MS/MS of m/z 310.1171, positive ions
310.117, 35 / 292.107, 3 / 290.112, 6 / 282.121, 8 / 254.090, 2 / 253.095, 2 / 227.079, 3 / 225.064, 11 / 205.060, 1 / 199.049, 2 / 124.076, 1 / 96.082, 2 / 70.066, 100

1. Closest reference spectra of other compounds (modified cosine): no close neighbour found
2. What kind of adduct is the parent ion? [M+H]+
3. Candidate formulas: C15H14F3N3O (+3.0 ppm), C15H17F2N3S (-4.2 ppm), C10H20F4NO3P (-6.0 ppm); 38 CHNOPSFCl formulas within 10 ppm
4. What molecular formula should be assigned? C15H14F3N3O
5. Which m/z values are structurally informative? 70.066 = pyrrolinium (proline/pyrrolidine immonium)
6. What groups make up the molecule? lactam; aniline nitrogen; nitrile; benzene ring; trifluoromethyl
7. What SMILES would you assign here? N#Cc1ccc(NC2CCN(C3CC3)C2=O)cc1C(F)(F)F
8. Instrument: Bruker timsTOF Pro 2
9. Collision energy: 20 eV
10. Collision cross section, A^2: 171.7
